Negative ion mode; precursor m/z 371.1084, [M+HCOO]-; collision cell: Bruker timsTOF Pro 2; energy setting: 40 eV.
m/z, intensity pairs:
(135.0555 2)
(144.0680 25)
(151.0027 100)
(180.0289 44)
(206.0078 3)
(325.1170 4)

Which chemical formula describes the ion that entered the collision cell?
C16H20FN2O5S-
Assign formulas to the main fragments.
180.0289 C9H7FNS-, 151.0027 C8H4FS-, 144.0680 C6H10NO3-
What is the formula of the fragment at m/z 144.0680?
C6H10NO3-
What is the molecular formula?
C15H19FN2O3S
Identify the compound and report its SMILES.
c1(CNC(=O)NC(CO)CCOC)cc2cc(F)ccc2s1
